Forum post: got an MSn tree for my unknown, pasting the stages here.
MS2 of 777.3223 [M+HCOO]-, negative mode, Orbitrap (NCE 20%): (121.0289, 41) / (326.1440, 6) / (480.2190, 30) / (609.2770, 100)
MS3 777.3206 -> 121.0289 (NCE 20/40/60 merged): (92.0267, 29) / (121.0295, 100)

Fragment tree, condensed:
C37H45N8O11- -(C30H40N8O9)-> C7H5O2-
Formula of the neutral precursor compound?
C36H44N8O9
Molecule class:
Carboxylic acids and derivatives / Amino acids, peptides, and analogues
Origin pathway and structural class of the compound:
Amino acids and Peptides > Oligopeptides
Enter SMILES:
CC(C)C1NC(=O)CNC(=O)C2CCCN2C(=O)C(Cc2c[nH]c3ccccc23)NC(=O)CNC(=O)C(C(O)c2ccc(O)cc2)NC(=O)CNC1=O
